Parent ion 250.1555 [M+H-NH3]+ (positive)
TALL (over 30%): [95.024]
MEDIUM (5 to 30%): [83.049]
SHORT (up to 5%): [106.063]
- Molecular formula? C13H22N4O2
- Fragment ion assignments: 95.024 C4H3N2O+; 83.049 C5H7O+
- What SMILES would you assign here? CC(C)Cn1cc(C(=O)NC(C)(C)CC(N)=O)cn1
- MS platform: Bruker timsTOF Pro 2
- CE: 60 eV
- Collision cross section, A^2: 162.6
